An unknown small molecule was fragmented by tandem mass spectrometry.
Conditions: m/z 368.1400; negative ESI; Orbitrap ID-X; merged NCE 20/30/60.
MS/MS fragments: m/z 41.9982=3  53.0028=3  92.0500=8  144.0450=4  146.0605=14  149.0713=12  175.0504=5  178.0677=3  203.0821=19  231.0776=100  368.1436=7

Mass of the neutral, [M-H]- basis: 368.1400 + 1.0073 = 369.1473 Da
Elemental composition C20H20FN3O3 (-4.3 ppm, RDBE 12), picked from 38 formulas within 5 ppm.
Diagnostic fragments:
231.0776 C12H11N2O3-, loss of C8H8FN
203.0821 C11H11N2O2-, loss of C9H8FNO
149.0713 C8H9N2O-, loss of C12H10FNO2
146.0605 C9H8NO-, loss of C11H11FN2O2
92.0500 C6H6N-, loss of C14H13FN2O3
The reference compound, CNC(=O)c1cccc(NC(=O)C2CC(=O)N(c3ccc(F)c(C)c3)C2)c1, has the formula C20H20FN3O3.
